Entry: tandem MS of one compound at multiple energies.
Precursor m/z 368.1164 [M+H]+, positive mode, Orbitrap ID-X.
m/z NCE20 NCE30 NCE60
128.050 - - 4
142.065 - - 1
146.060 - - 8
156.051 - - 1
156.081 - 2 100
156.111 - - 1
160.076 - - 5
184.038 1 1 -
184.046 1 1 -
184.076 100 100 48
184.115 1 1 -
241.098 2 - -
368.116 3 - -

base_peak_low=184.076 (C12H10NO+); base_peak_high=156.081 (C11H10N+)
- What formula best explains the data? C20H18ClN3O2
- What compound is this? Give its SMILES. O=C(CCc1ccc2ccccc2n1)NCC(=O)Nc1ccc(Cl)cc1
- Exam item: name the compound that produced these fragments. N-{[(4-chlorophenyl)carbamoyl]methyl}-3-(quinolin-2-yl)propanamide
